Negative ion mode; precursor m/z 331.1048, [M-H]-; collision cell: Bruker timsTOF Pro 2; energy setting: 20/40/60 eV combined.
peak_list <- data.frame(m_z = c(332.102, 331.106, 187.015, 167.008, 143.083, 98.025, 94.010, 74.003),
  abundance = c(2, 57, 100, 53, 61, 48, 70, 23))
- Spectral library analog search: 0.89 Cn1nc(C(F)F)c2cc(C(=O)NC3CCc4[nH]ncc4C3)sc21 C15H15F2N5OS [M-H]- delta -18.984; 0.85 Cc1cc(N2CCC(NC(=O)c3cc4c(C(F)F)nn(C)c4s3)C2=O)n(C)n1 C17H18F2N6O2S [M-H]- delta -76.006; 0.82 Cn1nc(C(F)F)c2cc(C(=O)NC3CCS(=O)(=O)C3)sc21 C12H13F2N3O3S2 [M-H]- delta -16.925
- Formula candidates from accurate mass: C13H18F2N4O2S (+0.7 ppm), C12H25FO5S2 (-2.0 ppm), C11H23F2N2O3PS (-4.3 ppm); 72 CHNOPSFCl formulas within 10 ppm
- Formula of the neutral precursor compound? C13H18F2N4O2S
- Top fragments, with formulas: 187.015 C7H5F2N2S-, 167.008 C7H4FN2S-, 143.083 C6H11N2O2-, 98.025 C4H4NO2-
- Which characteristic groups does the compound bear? amide; alcohol; tertiary amine; thiophene; pyrazole
- Translate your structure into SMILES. CN(C)CC(CO)NC(=O)c1cc2c(C(F)F)nn(C)c2s1
